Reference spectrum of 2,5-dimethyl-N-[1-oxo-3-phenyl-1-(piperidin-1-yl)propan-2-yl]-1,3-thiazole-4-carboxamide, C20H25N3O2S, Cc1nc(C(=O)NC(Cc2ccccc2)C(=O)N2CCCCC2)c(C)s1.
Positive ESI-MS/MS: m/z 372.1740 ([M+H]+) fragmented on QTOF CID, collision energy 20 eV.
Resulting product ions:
+++ [over 30%]: m/z 86.097 [C5H12N+]; 259.091 [C14H15N2OS+]
++ [5 to 30%]: m/z 261.088; 287.085 [C15H15N2O2S+]
+ [up to 5%]: m/z 140.017 [C6H6NOS+]; 289.084
